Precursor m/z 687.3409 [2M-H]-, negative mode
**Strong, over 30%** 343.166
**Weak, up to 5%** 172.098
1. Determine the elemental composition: C19H24N2O4
2. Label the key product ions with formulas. 343.166 C19H23N2O4-; 172.098 C8H14NO3-
3. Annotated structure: Cn1cc(CC(=O)N(CCC(=O)O)CC2CCCO2)c2ccccc21
4. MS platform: Bruker timsTOF Pro 2
5. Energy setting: 20 eV
6. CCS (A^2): 251.1
